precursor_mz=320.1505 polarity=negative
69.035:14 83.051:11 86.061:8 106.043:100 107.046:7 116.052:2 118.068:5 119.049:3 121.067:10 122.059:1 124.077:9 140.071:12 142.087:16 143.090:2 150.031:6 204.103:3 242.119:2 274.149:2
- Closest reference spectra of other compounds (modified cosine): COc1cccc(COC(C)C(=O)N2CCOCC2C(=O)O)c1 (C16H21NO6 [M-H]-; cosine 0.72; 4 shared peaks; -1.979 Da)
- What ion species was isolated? [M-H]-
- Molecular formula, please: C17H23NO5
- SMILES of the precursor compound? COc1cc(C(=O)O)ccc1CCNC(=O)C1CCC(O)CC1
- Instrument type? Bruker timsTOF Pro 2
- CE: 40 eV
- Collision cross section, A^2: 176.9
